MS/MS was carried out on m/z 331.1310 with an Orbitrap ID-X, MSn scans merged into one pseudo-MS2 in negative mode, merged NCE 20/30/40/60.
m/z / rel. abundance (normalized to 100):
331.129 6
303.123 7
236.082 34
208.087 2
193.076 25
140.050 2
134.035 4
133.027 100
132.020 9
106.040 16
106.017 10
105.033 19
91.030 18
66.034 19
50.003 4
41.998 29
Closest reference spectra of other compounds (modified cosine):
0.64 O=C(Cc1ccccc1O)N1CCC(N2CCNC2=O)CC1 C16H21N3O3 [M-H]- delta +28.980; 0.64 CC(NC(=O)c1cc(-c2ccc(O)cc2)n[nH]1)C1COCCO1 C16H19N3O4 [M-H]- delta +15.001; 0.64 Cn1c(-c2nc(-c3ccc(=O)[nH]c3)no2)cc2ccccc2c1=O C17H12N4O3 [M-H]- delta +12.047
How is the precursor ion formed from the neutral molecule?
[M-H]-
Formula:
C18H16N6O
Resolved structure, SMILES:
O=C(Nc1cccn2nnnc12)C(Cc1ccccc1)n1cccc1
